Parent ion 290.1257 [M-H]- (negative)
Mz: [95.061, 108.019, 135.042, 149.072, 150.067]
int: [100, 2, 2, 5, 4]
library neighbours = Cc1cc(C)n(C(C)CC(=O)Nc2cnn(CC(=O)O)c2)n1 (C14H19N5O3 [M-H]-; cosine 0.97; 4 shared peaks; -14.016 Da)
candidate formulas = C13H17N5O3 (-0.6 ppm), C11H22N3O4P (-6.2 ppm), C12H22ClN3O3 (-6.8 ppm), C13H22FNO3S (+8.7 ppm), C11H14FN9 (-9.1 ppm); 18 CHNOPSFCl formulas within 10 ppm
formula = C13H17N5O3
fragments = 150.067 C7H8N3O-, 149.072 C8H9N2O-, 95.061 C5H7N2-
smiles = n1(CC(=O)O)cc(NC(=O)CCn2nc(C)cc2C)cn1
instrument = Bruker timsTOF Pro 2
collision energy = 40 eV
ccs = 181.2
